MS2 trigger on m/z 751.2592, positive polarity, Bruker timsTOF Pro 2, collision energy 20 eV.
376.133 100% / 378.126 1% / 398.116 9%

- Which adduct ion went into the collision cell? [2M+H]+
- Composition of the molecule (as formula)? C18H21N3O4S
